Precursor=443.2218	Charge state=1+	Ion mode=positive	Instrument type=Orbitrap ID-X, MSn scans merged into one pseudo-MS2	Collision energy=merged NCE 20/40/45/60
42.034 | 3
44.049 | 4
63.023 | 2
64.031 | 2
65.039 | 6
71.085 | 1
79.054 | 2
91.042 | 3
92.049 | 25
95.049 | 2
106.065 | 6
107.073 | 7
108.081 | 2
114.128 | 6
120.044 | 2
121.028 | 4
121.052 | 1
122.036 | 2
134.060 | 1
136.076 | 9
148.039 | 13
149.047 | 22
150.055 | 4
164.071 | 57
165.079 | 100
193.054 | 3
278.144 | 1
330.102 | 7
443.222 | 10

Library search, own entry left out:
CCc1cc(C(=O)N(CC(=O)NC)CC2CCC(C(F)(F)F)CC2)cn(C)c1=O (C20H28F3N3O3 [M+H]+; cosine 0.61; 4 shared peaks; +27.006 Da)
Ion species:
[M+H]+
Top-ranked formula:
C22H30N6O2S
Product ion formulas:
165.079 C9H11NO2+, 164.071 C9H10NO2+, 149.047 C8H7NO2+
Total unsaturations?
11
Ontology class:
Organosulfur compounds > Thioethers > Aryl thioethers
Give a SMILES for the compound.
CN(C)c1cc2c(cc1Sc1nc3c(N)nccc3n1CCNCC(C)(C)C)OCO2
